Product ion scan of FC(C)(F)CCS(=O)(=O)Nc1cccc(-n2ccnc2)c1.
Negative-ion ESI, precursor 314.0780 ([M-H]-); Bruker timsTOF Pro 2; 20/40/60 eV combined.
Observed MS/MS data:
mz,intensity,formula
67.032,53,
107.062,75,
156.057,71,C9H6N3-
157.065,149,
158.073,999,C9H8N3-
294.074,59,C13H13FN3O2S-
314.078,472,C13H14F2N3O2S-
Ion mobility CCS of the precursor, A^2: 169.5
